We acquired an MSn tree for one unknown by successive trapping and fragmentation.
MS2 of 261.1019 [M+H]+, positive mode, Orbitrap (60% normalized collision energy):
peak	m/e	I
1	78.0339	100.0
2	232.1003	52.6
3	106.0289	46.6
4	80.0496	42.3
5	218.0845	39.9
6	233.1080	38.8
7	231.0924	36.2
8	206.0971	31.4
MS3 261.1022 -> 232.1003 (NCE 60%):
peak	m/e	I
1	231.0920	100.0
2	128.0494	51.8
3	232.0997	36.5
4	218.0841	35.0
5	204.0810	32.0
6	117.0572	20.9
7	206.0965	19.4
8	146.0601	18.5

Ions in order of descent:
C17H13N2O+ -(CHO)-> C16H12N2+
FORMULA: C17H12N2O
CLASS: Organoheterocyclic compounds / Quinolines and derivatives
SMILES: O=C(C=Cc1ccc2ccccc2n1)c1ccncc1
